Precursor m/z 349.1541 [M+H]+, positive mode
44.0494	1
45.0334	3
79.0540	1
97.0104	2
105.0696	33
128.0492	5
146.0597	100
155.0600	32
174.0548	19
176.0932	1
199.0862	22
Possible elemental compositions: C21H20N2O3 (-1.6 ppm), C12H22FN6O3P (-2.0 ppm), C14H25F4O3P (-2.6 ppm); 32 CHNOPSFCl formulas within 5 ppm
Q: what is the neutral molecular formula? C21H20N2O3
Which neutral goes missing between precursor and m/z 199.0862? C9H10O2
What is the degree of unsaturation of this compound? 13
Q: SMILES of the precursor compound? Cc1ccc(CC(=O)OCCNC(=O)c2ccc3ccccc3n2)cc1
MS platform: Orbitrap ID-X
Collision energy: NCE 60%
